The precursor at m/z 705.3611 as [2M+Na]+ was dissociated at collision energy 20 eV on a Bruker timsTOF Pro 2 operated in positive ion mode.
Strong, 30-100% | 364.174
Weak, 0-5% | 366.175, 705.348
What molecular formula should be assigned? C18H23N5O2
